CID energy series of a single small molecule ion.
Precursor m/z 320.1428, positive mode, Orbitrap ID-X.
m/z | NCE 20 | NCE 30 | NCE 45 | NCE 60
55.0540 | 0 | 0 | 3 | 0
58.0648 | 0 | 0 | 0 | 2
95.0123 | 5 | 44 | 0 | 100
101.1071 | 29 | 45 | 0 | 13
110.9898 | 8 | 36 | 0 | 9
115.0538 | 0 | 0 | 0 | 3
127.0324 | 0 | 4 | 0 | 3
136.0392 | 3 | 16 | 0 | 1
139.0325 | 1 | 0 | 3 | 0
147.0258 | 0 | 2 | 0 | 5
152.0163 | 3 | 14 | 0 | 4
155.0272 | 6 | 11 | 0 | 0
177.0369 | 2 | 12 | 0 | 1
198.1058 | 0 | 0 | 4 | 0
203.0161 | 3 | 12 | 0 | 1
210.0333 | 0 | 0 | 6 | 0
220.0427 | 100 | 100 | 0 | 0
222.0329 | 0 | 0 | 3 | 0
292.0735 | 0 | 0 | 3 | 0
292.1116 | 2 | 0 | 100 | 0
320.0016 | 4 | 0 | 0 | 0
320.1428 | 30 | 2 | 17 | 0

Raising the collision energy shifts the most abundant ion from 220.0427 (C11H10NO2S+) to 95.0123 (C5H3O2+).
{"adduct": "[M+H]+", "fragments": "292.1116 C14H18N3O2S+, 220.0427 C11H10NO2S+, 203.0161 C11H7O2S+, 152.0163 C7H6NOS+, 136.0392 C7H6NO2+, 101.1071 C5H13N2+, 95.0123 C5H3O2+", "formula": "C16H21N3O2S", "smiles": "CN1CCN(C(CNC(=O)c2ccco2)c2ccsc2)CC1"}
